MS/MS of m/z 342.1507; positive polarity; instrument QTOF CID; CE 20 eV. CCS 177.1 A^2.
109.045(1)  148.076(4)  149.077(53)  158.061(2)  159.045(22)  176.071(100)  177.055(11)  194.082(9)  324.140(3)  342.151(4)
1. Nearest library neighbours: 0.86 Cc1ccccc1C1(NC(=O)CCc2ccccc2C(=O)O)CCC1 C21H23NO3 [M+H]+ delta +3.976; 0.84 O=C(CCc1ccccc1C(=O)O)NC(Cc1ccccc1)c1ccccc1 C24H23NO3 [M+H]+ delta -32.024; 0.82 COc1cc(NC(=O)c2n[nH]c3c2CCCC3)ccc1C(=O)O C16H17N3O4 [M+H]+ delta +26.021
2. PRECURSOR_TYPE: [M+H]+
3. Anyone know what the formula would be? C20H20FNO3
4. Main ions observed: 194.082 C10H12NO3+, 177.055 C10H9O3+, 149.077 C10H10F+, 148.076 C9H10NO+
5. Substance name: 2-(2-{[1-(2-fluorophenyl)cyclobutyl]carbamoyl}ethyl)benzoic acid
6. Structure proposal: O=C(CCc1ccccc1C(=O)O)NC1(c2ccccc2F)CCC1
